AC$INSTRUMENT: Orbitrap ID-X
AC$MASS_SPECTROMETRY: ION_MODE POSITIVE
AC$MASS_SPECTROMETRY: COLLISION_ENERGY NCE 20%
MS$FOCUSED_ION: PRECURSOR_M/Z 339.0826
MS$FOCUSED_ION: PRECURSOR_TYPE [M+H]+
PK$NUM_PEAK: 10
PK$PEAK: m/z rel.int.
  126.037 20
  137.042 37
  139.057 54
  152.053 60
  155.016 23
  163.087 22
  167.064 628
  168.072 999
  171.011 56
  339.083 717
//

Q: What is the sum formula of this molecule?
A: C15H18N2O3S2
Q: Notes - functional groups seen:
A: methoxy, sulfonamide, benzene ring, thiophene
Q: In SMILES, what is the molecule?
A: CCc1ccc(C(C)=NNS(=O)(=O)c2ccc(OC)cc2)s1
Q: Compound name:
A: N'-[1-(5-ethyl-2-thienyl)ethylidene]-4-methoxybenzenesulfonohydrazide
